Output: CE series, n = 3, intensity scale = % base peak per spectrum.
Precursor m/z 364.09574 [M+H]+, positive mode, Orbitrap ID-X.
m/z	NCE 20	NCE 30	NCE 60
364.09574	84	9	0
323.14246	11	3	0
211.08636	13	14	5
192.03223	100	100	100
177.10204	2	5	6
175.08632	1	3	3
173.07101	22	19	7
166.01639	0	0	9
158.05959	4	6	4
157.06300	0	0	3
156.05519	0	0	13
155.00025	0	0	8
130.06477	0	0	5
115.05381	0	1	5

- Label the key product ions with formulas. 211.08636 C13H11N2O+; 192.03223 C9H7ClN3+; 173.07101 C10H9N2O+; 156.05519 C9H6N3+
- Empirical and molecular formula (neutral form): C19H14ClN5O
- Putative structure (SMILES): N#Cc1cnc(N2CC(n3nc(-c4ccccc4)ccc3=O)C2)c(Cl)c1
